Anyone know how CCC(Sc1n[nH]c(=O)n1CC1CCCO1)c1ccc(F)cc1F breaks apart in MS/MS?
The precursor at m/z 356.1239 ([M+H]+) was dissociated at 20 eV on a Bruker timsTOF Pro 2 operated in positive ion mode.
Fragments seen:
major [above 30% of base peak]: 202.0653
moderate [5-30%]: 127.0361 155.0677 204.0615 356.1239
minor [below 5%]: 118.0077 184.0540
